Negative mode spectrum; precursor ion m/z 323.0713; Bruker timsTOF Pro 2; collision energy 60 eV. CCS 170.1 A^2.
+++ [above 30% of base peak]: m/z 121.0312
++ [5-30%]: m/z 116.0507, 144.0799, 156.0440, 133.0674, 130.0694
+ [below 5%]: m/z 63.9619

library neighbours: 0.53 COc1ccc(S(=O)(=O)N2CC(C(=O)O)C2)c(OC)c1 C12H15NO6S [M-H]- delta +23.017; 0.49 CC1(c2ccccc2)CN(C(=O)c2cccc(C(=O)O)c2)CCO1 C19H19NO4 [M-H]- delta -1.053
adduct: [M-H]-
formula: C14H16N2O5S
fragments: 133.0674 C9H9O-, 121.0312 C7H5O2-, 63.9619 O2S-
rdbe: 8
smiles: Cc1oncc1NS(=O)(=O)c1cc(C(=O)O)ccc1C(C)C
